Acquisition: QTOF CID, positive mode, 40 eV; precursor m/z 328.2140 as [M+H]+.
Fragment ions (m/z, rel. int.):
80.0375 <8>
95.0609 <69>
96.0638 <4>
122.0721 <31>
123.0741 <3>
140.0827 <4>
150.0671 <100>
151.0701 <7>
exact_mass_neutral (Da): 327.2059. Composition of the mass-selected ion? C18H26N5O+. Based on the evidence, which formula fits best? C18H25N5O. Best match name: 5-(dimethylamino)-N-[2-(dimethylamino)-2-(4-methylphenyl)ethyl]pyrazine-2-carboxamide. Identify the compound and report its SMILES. c1cc(C(CNC(=O)c2cnc(N(C)C)cn2)N(C)C)ccc1C.
